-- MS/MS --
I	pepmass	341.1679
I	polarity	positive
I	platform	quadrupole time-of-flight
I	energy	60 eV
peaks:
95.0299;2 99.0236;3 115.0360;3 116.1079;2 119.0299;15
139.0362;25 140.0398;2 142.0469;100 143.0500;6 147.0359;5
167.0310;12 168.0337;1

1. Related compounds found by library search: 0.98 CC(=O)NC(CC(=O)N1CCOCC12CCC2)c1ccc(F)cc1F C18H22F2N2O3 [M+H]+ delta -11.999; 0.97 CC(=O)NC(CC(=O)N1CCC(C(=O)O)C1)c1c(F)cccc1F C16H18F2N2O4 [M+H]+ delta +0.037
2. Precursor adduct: [M+H]+
3. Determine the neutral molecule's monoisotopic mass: 340.1598
4. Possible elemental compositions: C10H22F2N8OS (+0.3 ppm), C12H20N8O4 (-0.4 ppm), C17H22F2N2O3 (+2.3 ppm), C10H25FN8S2 (-6.3 ppm); 45 CHNOPSFCl formulas within 10 ppm
5. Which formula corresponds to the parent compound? C17H22F2N2O3
6. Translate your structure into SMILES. CCC1CN(C(=O)CC(NC(C)=O)c2c(F)cccc2F)CCO1
